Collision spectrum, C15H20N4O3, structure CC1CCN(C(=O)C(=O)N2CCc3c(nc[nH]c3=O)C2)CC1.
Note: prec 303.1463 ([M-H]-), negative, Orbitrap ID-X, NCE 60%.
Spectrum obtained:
<peaks>
176.0468[100%] [C8H6N3O2-]
149.0359[79%] [C7H5N2O2-]
41.9984[72%] [CNO-]
133.0409[47%] [C7H5N2O-]
161.0233[42%]
90.0349[31%] [C6H4N-]
148.0518[29%] [C7H6N3O-]
121.0409[26%] [C6H5N2O-]
177.0547[13%]
137.0358[11%] [C6H5N2O2-]
122.0488[8%] [C6H6N2O-]
134.0362[5%] [C6H4N3O-]
160.0154[5%] [C7H2N3O2-]
105.0460[4%] [C6H5N2-]
162.0315[4%] [C7H4N3O2-]
230.1300[4%]
</peaks>
